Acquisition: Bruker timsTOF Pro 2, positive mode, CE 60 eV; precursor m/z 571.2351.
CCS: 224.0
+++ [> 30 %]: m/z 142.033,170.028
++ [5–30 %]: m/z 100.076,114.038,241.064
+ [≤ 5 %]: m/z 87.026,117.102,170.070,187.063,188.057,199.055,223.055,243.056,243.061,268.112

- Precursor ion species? [2M+H]+
- What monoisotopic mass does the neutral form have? 285.1147
- So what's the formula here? C12H19N3O3S
- Write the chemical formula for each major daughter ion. 241.064 C10H13N2O3S+, 170.028 C7H8NO2S+, 142.033 C6H8NOS+, 117.102 C5H13N2O+, 114.038 C5H8NS+, 100.076 C5H10NO+
- Determine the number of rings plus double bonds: 5
- Proposed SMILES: Cc1sc(=O)n(CC(=O)NCCC(=O)N(C)C)c1C
